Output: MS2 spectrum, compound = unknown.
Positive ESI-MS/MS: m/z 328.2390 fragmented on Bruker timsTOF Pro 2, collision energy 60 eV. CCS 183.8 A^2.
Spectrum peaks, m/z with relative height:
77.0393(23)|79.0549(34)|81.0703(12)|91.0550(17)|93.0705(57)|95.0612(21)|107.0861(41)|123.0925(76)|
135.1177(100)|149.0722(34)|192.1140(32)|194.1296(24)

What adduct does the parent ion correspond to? [M+H]+. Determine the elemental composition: C20H29N3O. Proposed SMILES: CCN(C(=O)c1c2c(nn1C)CCC2)C12CC3CC(CC(C3)C1)C2.
